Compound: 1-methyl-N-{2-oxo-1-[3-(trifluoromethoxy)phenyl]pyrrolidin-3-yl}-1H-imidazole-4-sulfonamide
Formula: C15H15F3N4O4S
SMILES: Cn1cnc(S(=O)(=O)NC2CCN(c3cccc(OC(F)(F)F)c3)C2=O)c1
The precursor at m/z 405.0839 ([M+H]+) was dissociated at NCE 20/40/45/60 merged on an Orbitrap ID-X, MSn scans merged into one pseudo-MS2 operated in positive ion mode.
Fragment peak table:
42.0338 19 C2H4N+
83.0602 17 C4H7N2+
101.0167 37 C3H5N2S+
129.0116 42 C4H5N2OS+
163.0172 100 C4H7N2O3S+
188.0489 13 C6H10N3O2S+
190.0474 35 C8H7F3NO+
405.0839 37 C15H16F3N4O4S+
